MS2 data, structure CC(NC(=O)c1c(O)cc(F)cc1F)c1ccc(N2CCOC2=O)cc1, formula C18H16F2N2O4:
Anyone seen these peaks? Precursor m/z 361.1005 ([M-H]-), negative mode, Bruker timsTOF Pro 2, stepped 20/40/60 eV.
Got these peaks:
(129.016, 100) (C6H3F2O-)
(361.101, 98) (C18H15F2N2O4-)
(89.004, 28)
(109.010, 7)
